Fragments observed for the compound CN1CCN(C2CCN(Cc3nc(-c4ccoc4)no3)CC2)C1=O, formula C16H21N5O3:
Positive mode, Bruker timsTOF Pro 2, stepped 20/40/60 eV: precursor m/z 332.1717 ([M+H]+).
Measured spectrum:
332.174 367
235.109 40
196.144 757
153.102 999
152.052 78
145.039 43
137.061 40
125.068 43
122.036 50
99.054 88
98.099 41
96.082 108
94.041 45
72.080 41
